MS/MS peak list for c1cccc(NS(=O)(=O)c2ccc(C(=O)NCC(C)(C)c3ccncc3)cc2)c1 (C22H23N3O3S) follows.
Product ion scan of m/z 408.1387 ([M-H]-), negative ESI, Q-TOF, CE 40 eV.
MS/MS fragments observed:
287.050 <100>
408.140 <85>
344.178 <65>
231.036 <62>
223.088 <43>
168.082 <34>
167.074 <21>
195.069 <21>
245.052 <19>
181.090 <9>
120.082 <4>
259.055 <4>
225.102 <2>
289.045 <2>
92.050 <2>
CCS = 208.7
